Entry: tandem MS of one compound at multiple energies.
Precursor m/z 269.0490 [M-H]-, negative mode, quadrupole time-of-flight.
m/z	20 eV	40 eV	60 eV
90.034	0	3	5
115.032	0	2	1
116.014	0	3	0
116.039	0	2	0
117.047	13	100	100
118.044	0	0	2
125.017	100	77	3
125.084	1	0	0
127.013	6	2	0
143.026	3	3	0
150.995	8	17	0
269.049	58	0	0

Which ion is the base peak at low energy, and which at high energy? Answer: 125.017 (C7H6Cl-) and 117.047 (C7H5N2-), respectively.
Q: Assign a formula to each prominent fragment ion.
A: 150.995 C8H4ClO-, 125.017 C7H6Cl-, 117.047 C7H5N2-
Q: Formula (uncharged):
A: C15H11ClN2O
Q: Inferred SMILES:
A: N#Cc1ccc(NC(=O)Cc2ccc(Cl)cc2)cc1
